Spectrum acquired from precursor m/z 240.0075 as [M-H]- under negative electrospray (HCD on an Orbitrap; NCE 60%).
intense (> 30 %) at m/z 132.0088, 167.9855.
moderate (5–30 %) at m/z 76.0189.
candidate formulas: C9H8FN3S2 (+1.7 ppm), C10H8ClNO4 (+2.5 ppm), C6H9F2N3OS2 (-3.0 ppm); 13 CHNOPSFCl formulas within 5 ppm
formula: C10H8ClNO4
fragments: 167.9855 C7H3ClNO2-; 132.0088 C7H2NO2-
smiles: O=C(O)CCn1c(=O)oc2cc(Cl)ccc21
